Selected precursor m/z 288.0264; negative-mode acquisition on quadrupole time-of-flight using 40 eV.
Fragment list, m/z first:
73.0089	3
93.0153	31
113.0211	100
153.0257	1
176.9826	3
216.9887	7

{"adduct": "[M-H]-", "candidate_formulas": "C10H9F2N3O3S (+1.4 ppm), C6H8F4N5O2P (-5.2 ppm), C7H16ClN3O3S2 (+5.2 ppm), C18H8FNS (-8.6 ppm); 50 CHNOPSFCl formulas within 10 ppm", "formula": "C10H9F2N3O3S", "fragments": "113.0211 C6H3F2-, 73.0089 C6H-", "smiles": "CCc1nc(NS(=O)(=O)c2cc(F)ccc2F)no1"}
